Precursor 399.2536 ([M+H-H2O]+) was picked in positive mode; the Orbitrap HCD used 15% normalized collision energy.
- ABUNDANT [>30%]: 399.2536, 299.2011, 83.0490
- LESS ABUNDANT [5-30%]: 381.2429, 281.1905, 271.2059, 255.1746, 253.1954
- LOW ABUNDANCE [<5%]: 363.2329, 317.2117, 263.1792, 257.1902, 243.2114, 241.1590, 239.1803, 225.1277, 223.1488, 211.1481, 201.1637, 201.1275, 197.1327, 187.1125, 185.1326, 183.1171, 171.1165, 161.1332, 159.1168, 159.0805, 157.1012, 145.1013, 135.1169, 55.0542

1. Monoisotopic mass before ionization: 416.2563
2. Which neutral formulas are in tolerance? C16H38F2N6S2 (+0.3 ppm), C16H38FN4O5P (+1.2 ppm), C25H36O5 (+1.5 ppm), C15H37FN6O4S (-2.9 ppm); 30 CHNOPSFCl formulas within 5 ppm
3. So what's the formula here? C25H36O5
4. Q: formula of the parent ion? C25H35O4+
5. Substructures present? ester, ketone, alcohol, prenyl
6. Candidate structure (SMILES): CC(C)=CCCC1(C)C=CC(OC(=O)C=C(C)C)C(C)(O)C=CC(=O)C(CO)=CC1
7. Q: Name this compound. vibsanin B
8. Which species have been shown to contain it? Viburnum odoratissimum, Viburnum suspensum
